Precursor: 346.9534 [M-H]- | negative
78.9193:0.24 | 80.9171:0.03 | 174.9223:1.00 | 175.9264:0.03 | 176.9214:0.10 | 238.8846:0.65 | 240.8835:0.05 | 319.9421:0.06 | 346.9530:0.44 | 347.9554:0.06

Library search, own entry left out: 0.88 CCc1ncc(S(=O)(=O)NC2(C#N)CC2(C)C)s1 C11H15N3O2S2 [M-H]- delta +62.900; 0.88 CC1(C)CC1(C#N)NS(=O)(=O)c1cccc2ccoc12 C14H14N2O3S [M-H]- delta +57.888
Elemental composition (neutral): C11H13BrN2O2S2
Which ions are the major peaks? 319.9421 C10H11BrNO2S2-; 238.8846 C5H4BrO2S2-; 174.9223 C5H4BrS-; 78.9193 Br-
Key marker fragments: 78.9193 = bromide
Name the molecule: 5-bromo-N-(1-cyano-2,2-dimethylcyclopropyl)-4-methylthiophene-2-sulfonamide
SMILES: Cc1cc(S(=O)(=O)NC2(C#N)CC2(C)C)sc1Br
Instrument: Bruker timsTOF Pro 2
Energy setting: stepped 20/40/60 eV
CCS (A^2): 165.8
